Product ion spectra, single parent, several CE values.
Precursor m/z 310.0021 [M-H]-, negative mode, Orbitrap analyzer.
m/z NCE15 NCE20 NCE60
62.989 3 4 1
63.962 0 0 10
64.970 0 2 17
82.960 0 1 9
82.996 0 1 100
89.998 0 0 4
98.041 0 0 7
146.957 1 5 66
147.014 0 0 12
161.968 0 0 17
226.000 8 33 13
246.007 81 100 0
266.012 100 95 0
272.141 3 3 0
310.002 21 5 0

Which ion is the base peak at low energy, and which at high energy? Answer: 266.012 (C9H10F2NO2S2-) and 82.996 (C4H3S-), respectively.
Formula: C10H11F2NO4S2
Smiles: O=C(O)C1CN(S(=O)(=O)c2ccsc2)CCC1(F)F
